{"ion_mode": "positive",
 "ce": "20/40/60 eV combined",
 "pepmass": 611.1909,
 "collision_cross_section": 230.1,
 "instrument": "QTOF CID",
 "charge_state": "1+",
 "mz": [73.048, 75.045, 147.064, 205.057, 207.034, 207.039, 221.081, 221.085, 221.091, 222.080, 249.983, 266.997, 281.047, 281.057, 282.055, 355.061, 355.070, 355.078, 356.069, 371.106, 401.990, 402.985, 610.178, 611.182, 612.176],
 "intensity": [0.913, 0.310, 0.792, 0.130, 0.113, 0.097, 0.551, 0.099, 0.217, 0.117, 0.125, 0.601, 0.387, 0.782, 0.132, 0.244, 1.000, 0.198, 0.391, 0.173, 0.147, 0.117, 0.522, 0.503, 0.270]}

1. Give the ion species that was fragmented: [2M+H]+
2. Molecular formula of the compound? C15H16ClN3O2
3. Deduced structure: Cn1ccnc(NC(=O)C(C)(C)c2cccc(Cl)c2)c1=O
